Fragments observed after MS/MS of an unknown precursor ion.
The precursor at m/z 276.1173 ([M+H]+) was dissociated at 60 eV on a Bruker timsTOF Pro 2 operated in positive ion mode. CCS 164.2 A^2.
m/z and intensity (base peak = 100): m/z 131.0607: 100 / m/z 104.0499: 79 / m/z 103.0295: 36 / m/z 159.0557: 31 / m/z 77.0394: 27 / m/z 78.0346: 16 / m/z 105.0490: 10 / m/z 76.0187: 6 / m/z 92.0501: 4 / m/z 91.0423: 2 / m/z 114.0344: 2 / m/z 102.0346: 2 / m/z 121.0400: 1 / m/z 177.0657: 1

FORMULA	C14H17N3OS
SMILES	Cc1cccc2nc(C(=O)N3CCCSCC3)cn12
